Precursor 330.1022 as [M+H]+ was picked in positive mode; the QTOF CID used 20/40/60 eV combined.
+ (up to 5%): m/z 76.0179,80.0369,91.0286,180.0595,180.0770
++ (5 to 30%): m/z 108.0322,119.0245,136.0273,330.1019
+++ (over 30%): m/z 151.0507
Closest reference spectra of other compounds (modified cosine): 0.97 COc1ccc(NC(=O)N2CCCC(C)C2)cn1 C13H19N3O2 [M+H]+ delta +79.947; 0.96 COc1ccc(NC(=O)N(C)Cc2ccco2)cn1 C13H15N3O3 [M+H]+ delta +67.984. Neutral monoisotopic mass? 329.0946. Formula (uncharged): C15H15N5O2S. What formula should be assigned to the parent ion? C15H16N5O2S+. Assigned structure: COc1ccc(NC(=O)Nc2sc3c(c2C#N)CCNC3)cn1.
